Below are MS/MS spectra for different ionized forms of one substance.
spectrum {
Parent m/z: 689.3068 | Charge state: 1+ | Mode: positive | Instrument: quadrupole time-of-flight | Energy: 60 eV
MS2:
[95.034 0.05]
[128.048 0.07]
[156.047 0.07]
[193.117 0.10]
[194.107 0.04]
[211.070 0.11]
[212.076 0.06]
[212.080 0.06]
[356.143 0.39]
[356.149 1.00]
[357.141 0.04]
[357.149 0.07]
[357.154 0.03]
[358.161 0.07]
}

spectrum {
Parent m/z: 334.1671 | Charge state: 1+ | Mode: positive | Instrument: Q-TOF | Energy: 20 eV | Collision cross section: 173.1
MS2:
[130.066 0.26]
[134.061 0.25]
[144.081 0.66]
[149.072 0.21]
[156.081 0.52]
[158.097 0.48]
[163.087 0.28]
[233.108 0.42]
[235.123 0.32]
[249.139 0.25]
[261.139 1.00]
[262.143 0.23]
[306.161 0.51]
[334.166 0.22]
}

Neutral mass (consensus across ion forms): 333.1588 from 689.3068 as [2M+Na]+, 333.1598 from 334.1671 as [M+H]+
Q: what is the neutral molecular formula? C19H19N5O. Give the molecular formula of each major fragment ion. from the [M+H]+ precursor, 158.097 C11H12N+, 156.081 C11H10N+, 144.081 C10H10N+, 130.066 C9H8N+. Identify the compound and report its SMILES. O=C(Cn1nnc2ccccc21)NCCCc1c[nH]c2ccccc12. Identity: 2-(1H-1,2,3-benzotriazol-1-yl)-N-[3-(1H-indol-3-yl)propyl]acetamide.
